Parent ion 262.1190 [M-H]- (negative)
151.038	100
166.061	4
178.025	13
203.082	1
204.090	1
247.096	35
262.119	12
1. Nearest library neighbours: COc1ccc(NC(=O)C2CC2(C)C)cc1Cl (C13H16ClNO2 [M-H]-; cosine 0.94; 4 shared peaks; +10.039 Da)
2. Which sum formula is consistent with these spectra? C13H17N3O3
3. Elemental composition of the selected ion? C13H16N3O3-
4. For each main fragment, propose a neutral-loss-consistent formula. 247.096 C12H13N3O3-; 178.025 C7H4N3O3-; 166.061 C7H8N3O2-; 151.038 C6H5N3O2-
5. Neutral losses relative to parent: CH3 (a methyl radical) to 247.096
6. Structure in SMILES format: COc1ncc(NC(=O)C2CC2(C)C)cc1C(N)=O
7. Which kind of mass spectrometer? Orbitrap ID-X
8. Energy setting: NCE 30
